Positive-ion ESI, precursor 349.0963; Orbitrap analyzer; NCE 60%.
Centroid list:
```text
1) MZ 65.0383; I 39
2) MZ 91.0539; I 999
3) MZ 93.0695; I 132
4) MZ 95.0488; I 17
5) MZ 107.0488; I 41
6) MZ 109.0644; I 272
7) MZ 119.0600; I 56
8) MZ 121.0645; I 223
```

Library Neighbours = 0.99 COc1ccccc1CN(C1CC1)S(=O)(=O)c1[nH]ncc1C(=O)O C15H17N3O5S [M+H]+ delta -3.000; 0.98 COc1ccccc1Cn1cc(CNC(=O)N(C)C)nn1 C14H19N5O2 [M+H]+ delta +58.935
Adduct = [M+H]+
Formula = C15H16N4O4S
Precursor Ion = C15H17N4O4S+
Fragments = 121.0645 C8H9O+; 109.0644 C7H9O+; 107.0488 C7H7O+; 93.0695 C7H9+; 91.0539 C7H7+
Rdbe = 10
Smiles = c1cccc(OC)c1Cn1cnc2c(c(S(C)(=O)=O)nn2C)c1=O
